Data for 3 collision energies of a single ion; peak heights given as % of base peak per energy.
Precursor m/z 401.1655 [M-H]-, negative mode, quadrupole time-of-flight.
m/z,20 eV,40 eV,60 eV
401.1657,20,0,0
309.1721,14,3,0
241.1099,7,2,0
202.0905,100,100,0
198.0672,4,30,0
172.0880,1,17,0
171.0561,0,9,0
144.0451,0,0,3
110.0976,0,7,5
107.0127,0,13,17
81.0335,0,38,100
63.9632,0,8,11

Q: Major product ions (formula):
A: 309.1721 C18H21N4O-, 202.0905 C9H16NO2S-, 198.0672 C11H8N3O-, 172.0880 C10H10N3-, 63.9632 O2S-
Q: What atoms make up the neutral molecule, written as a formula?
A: C20H26N4O3S
Q: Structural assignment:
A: O=C(Nc1cnn(Cc2ccccc2)c1)N1CCS(=O)(=O)C2(CCCCC2)C1
